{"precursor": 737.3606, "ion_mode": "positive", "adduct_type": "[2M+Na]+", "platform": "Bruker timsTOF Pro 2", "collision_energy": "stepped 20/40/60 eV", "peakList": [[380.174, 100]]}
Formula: C20H24FN3O2
